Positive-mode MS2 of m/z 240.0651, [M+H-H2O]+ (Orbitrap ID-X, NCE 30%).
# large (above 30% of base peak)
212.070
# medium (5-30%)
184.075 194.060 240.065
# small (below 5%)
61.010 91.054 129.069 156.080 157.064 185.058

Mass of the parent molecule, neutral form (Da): 257.0688. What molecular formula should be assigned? C14H11NO4. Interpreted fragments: 212.070 C13H10NO2+; 194.060 C13H8NO+; 184.075 C12H10NO+. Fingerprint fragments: 91.054 = benzyl/tropylium. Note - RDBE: 10. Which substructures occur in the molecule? carboxylic acid, lactam, benzene ring, furan. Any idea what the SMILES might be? O=C(O)c1occc1CN1C(=O)Cc2ccccc21.
